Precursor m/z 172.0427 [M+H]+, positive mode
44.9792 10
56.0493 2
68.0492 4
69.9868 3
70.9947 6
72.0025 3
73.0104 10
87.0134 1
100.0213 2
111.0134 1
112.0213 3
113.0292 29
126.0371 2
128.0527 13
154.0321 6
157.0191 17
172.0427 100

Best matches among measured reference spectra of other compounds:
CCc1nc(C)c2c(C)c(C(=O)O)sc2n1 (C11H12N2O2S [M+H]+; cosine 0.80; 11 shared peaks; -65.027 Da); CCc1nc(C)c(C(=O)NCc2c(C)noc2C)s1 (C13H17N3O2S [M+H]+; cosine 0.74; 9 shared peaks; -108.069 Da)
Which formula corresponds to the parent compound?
C7H9NO2S
Note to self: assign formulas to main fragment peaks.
157.0191 C6H7NO2S+, 128.0527 C6H10NS+, 113.0292 C5H7NS+
functional_groups:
carboxylic acid, thiazole
Inferred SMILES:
CCc1nc(C)c(C(=O)O)s1
MS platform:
Orbitrap ID-X
CE:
NCE 20/45/60 merged
